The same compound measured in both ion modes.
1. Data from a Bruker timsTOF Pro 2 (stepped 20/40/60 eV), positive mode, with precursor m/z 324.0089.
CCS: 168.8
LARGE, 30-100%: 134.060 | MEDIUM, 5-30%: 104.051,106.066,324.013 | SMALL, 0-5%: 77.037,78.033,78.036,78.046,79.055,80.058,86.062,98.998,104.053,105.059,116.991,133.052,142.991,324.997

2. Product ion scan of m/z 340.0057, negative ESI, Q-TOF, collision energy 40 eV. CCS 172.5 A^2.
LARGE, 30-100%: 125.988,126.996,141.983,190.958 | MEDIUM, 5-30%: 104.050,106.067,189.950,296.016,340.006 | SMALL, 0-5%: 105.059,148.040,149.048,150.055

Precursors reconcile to 341.0122 from 324.0089 as [M+H-H2O]+; 341.0130 from 340.0057 as [M-H]-.
Empirical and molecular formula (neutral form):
C14H12ClNO5S
Peak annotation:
from the [M-H]- precursor, 296.016 C13H11ClNO3S-; 190.958 C6H4ClO3S-; 126.996 C6H4ClO-; 106.067 C7H8N-; 104.050 C7H6N-
Tentative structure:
Cc1cc(NS(=O)(=O)c2cccc(Cl)c2O)ccc1C(=O)O
